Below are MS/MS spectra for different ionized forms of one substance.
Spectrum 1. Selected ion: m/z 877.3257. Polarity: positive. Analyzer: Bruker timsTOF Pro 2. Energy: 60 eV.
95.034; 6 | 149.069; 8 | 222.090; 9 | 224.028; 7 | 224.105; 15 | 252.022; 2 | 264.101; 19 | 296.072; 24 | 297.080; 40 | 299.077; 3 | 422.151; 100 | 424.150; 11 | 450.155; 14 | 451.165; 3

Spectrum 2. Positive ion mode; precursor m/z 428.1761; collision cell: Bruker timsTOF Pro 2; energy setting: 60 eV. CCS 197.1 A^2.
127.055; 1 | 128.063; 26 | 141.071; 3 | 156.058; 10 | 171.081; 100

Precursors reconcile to 427.1682 from 877.3257 as [2M+Na]+; 427.1688 from 428.1761 as [M+H]+.
Formula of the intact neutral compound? C21H25N5O3S
Assign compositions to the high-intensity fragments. from the [2M+Na]+ precursor, 296.072 C15H15NNaO2S+; 224.105 C13H15NNaO+; 222.090 C13H13NNaO+
Q: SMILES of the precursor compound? CN(Cc1ccc2cc(OC)ccc2c1)C(=O)CSc1nnnn1CC1CCCO1
